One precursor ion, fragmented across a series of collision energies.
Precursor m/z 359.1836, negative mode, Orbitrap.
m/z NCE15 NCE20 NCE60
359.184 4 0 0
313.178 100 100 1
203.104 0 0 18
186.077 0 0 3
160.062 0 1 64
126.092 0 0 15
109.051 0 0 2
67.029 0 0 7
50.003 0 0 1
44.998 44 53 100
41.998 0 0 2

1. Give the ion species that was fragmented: [M+HCOO]-
2. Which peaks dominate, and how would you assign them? 313.178 C16H21N6O-
3. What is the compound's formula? C16H22N6O
4. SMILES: O=C(NCCNc1ccc(-n2cccn2)nn1)C1CCCCC1
